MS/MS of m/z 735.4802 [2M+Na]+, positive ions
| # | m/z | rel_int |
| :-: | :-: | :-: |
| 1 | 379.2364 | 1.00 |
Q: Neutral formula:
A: C22H32N2O2
Q: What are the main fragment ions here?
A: 379.2364 C22H32N2NaO2+
Q: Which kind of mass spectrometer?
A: Bruker timsTOF Pro 2
Q: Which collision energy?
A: 20/40/60 eV combined
Q: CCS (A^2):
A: 278.9
